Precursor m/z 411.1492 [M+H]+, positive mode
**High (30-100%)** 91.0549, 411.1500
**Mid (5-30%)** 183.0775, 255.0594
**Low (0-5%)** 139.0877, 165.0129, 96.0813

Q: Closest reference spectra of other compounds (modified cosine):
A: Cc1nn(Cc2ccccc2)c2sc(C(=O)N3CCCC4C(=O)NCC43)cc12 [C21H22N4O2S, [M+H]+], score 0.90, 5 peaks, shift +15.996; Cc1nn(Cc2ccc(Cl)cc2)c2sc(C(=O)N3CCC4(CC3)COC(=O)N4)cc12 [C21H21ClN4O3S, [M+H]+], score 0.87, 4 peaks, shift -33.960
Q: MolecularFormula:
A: C21H22N4O3S
Q: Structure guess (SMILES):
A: Cc1nn(Cc2ccccc2)c2sc(C(=O)N3CCC4COC(=O)NC4C3)cc12
Q: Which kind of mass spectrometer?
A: Bruker timsTOF Pro 2
Q: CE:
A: 20/40/60 eV combined
Q: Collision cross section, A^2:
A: 207.9
